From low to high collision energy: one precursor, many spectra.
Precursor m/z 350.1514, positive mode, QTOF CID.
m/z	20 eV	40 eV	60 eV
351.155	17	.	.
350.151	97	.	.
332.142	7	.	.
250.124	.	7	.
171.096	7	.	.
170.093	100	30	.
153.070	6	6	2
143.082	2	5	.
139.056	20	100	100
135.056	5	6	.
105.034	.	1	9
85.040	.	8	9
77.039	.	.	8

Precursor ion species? [M+H]+. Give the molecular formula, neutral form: C17H20FN3O4. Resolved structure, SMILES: COc1ccc(CCC(=O)NC2COCC2Oc2cn[nH]c2)cc1F. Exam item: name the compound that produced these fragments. 3-(3-fluoro-4-methoxyphenyl)-N-[(3S,4S)-4-(1H-pyrazol-4-yloxy)oxolan-3-yl]propanamide.
